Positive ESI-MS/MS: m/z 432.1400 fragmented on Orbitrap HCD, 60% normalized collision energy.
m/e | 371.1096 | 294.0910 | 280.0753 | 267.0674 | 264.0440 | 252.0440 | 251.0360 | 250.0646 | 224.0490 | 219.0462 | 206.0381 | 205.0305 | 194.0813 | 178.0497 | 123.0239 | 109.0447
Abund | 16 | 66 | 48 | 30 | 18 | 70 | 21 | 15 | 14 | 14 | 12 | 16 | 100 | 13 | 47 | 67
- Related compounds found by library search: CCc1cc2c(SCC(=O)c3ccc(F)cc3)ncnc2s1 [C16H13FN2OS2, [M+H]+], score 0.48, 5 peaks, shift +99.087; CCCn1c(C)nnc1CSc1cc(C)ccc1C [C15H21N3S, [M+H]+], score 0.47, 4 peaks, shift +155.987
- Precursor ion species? [M+H]+
- Determine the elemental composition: C21H22FN3O4S
- Molecular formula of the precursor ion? C21H23FN3O4S+
- Which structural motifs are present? ketone; methoxy; thioether; benzene ring; aryl fluoride
- 2D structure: CCn1c(SCC(=O)c2ccc(F)cc2)nnc1-c1cc(OC)c(OC)c(OC)c1
